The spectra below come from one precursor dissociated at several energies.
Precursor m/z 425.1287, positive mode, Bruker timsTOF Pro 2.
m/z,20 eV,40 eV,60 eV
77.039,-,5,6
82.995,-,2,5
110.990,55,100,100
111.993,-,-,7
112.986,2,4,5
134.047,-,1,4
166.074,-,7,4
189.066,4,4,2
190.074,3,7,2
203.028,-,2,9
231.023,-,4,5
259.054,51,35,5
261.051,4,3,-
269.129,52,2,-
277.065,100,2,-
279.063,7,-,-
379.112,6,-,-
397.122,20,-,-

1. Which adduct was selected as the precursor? [M+H]+
2. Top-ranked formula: C21H20N4O4S
3. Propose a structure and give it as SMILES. N1=NC1(CCC#C)CCC(=O)Nc1cc2c(cc1NC(=O)c1cccs1)OCCO2
